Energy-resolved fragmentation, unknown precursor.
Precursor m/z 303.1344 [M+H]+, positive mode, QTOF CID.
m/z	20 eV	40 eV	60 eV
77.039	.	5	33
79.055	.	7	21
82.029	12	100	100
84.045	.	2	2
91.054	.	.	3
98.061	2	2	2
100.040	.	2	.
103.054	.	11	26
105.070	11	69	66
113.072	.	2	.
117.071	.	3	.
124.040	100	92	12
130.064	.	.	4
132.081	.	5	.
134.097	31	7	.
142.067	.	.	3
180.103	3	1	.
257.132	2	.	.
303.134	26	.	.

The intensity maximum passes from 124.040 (C6H6NO2+) at low energy to 82.029 (C4H4NO+) at high energy.
1. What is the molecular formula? C16H18N2O4
2. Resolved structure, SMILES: Cc1noc(C)c1C(=O)N(CCc1ccccc1)CC(=O)O
